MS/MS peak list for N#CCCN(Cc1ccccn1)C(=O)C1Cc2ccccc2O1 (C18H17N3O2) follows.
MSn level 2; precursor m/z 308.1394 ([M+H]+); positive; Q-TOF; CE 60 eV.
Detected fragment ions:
strong (>30%): 91.054
medium (5-30%): 65.039 92.049 119.049 121.065 121.077
weak (<5%): 199.086
Collision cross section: 168.2
